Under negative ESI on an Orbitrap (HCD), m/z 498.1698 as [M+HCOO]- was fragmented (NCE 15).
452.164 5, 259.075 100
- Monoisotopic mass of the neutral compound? 453.1722
- Write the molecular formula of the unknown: C24H27N3O4S
- Write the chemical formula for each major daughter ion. 452.164 C24H26N3O4S-; 259.075 C10H15N2O4S-
- Neutral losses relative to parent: CH2O2 (formic acid from the adduct) to 452.164
- Double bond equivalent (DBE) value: 13
- Give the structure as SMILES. O=C(NCCN1CCS(=O)(=O)CC1)C1CC(=O)N(c2ccc3c(c2)Cc2ccccc2-3)C1
